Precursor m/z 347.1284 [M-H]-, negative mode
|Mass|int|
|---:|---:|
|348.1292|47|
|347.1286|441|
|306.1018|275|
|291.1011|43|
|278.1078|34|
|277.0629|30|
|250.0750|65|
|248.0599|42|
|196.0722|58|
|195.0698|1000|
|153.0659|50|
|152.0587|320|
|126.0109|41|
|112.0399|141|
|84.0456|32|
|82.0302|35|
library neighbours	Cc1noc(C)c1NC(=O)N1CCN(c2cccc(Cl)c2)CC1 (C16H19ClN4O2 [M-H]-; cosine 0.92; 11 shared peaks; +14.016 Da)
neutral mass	348.1353
candidate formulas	C17H21ClN4O2 (+1.1 ppm), C12H22Cl2N8 (+3.5 ppm), C14H24F4O3S (-7.3 ppm), C23H18F2O (+8.9 ppm), C16H26FO3PS (+9.3 ppm); 81 CHNOPSFCl formulas within 10 ppm
formula	C17H21ClN4O2
fragments	306.1018 C15H17ClN3O2-; 291.1011 C14H16ClN4O-; 195.0698 C10H12ClN2-; 126.0109 C6H5ClN-; 82.0302 C4H4NO-
neutral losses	C2H3N (acetonitrile) to 306.1018
groups	aniline nitrogen; urea; benzene ring; piperazine; aryl chloride
smiles	c1(NC(=O)N2CCN(c3ccccc3Cl)CC2)c(C)noc1CC
instrument	Bruker timsTOF Pro 2
collision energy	20 eV
ccs	187.9
